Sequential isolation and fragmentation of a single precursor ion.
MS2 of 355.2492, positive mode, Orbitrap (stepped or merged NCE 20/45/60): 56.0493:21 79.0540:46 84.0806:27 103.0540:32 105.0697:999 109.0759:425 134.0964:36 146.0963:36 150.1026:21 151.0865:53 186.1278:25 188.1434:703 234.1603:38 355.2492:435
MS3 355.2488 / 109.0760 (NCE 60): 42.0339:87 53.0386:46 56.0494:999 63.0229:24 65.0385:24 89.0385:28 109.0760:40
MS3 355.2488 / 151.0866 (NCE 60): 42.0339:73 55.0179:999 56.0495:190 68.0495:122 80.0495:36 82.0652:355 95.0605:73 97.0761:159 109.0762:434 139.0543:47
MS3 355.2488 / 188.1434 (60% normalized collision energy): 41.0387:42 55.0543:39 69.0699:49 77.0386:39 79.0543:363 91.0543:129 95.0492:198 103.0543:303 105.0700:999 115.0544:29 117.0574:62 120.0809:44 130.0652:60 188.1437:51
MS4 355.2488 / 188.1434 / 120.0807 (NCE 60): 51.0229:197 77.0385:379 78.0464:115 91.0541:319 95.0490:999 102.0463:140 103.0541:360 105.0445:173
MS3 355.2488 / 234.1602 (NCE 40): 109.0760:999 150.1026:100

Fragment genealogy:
C21H31N4O+, minus C15H22N2O gives C6H9N2+
C21H31N4O+, minus C13H20N2 gives C8H11N2O+
C21H31N4O+, minus C8H13N3O gives C13H18N+, minus C5H8 gives C8H10N+
C21H31N4O+, minus C8H11N gives C13H20N3O+
{"adduct": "[M+H]+", "formula": "C21H30N4O", "smiles": "Cc1c(CCC(=O)NC2CCN(CCc3ccccc3)CC2)cnn1C"}
